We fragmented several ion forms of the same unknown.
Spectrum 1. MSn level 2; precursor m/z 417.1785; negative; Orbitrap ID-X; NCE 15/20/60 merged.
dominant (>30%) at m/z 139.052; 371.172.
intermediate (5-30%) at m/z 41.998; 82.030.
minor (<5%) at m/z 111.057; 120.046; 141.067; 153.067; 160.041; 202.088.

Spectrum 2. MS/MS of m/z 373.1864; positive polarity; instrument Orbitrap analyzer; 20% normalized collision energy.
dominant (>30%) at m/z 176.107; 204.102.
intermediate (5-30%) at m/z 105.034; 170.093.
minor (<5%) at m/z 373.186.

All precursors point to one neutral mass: 372.1803 from 417.1785 as [M+HCOO]-, 372.1791 from 373.1864 as [M+H]+.
Q: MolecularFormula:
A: C19H24N4O4
Q: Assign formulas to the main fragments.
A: from the [M+HCOO]- precursor, 371.172 C19H23N4O4-, 160.041 C9H6NO2-, 139.052 C6H7N2O2-, 111.057 C5H7N2O-, 41.998 CNO-
Q: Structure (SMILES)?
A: CC(C)C(NC(=O)c1ccccc1)C(=O)NCc1cc(=O)n(C)c(=O)n1C
